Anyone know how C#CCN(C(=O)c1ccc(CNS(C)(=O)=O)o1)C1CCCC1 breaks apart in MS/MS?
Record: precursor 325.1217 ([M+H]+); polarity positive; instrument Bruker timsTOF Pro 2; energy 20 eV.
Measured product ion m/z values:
108.012;3 <C2H6NO2S+>
150.056;16 <C8H8NO2+>
162.056;12 <C9H8NO2+>
202.017;50 <C7H8NO4S+>
218.118;6 <C13H16NO2+>
230.118;3 <C14H16NO2+>
239.049;6 <C10H11N2O3S+>
257.060;100 <C10H13N2O4S+>
325.122;60 <C15H21N2O4S+>
Collision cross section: 171.7
